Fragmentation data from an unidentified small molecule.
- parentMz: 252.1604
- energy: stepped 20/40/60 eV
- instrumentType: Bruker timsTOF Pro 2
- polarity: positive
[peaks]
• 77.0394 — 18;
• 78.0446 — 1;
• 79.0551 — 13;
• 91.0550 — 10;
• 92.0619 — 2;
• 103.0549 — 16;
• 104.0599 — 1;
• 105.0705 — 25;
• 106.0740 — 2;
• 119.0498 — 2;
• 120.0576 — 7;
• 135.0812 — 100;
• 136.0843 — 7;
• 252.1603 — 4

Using [M+H]+, the arithmetic 252.1604 - 1.0073 gives 251.1531 Da for M.
A 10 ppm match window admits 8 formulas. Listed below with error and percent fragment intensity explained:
C11H22FNO4 -0.6 ppm, 0%
C14H21NO3 +3.9 ppm, 79%
C12H18FN5 -6.0 ppm, 25%
C8H22N5O2P +8.0 ppm, 65%
Fragment-based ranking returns C14H21NO3; error = +3.9 ppm, RDBE = 5.
Identify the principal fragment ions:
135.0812 C9H11O+, loss of C5H11NO2
105.0705 C8H9+, loss of C6H13NO3
103.0549 C8H7+, loss of C6H15NO3
79.0551 C6H7+, loss of C8H15NO3
77.0394 C6H5+, loss of C8H17NO3; phenyl
Substructures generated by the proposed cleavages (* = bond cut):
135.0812 *CCc1ccc(OC)cc1
105.0705 *CCc1ccc(*)cc1
103.0549 *CCc1ccc(*)cc1
79.0551 *c1ccc(*)cc1
Taken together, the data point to 2-{[2-(4-methoxyphenyl)ethyl](propyl)amino}acetic acid (C14H21NO3; CCCN(CCc1ccc(OC)cc1)CC(=O)O).
